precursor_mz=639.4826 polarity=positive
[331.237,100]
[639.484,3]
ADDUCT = [2M+Na]+
FORMULA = C18H32N2O2
INSTRUMENT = Bruker timsTOF Pro 2
COLLISION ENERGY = 20/40/60 eV combined
CCS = 260.6
